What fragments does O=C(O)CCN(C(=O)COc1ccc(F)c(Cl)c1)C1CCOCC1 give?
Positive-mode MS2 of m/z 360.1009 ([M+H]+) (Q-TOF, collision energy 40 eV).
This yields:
LARGE: 204.023 159.002 112.040 | MEDIUM: 216.023 198.012 131.007 128.991 95.030 85.065 83.050 | SMALL: 258.033 228.023 218.038 200.028 156.998 142.087
